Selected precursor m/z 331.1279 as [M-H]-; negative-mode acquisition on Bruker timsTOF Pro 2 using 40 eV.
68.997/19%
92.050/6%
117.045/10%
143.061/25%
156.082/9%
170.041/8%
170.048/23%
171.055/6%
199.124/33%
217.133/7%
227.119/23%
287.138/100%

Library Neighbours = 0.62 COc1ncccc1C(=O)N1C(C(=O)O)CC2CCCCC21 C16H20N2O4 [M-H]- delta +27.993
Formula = C15H19F3N2O3
Rdbe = 6
Smiles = O=C(O)c1cnc(C)c(C(=O)NC(CC(C)(C)C)C(F)(F)F)c1
